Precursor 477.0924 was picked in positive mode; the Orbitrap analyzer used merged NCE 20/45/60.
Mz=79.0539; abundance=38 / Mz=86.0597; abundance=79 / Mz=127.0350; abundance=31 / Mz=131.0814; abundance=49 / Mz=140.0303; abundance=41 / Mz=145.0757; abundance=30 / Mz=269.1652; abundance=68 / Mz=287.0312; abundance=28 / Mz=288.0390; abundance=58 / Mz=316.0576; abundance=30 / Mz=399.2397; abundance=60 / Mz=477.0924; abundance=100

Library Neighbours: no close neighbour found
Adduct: [M+H]+
Candidate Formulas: C25H15ClF2N4O2 (-0.1 ppm), C24H15F2N4O3P (+0.3 ppm), C27H21ClO4S (+0.5 ppm), C15H13ClF4N10O2 (+0.8 ppm); 242 CHNOPSFCl formulas within 5 ppm
Formula: C25H15ClF2N4O2
Precursor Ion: C25H16ClF2N4O2+
Class: Organoheterocyclic compounds > Benzazepines
Smiles: O=C(O)c1ccc(Nc2ncc3c(n2)-c2ccc(Cl)cc2C(c2c(F)cccc2F)=NC3)cc1
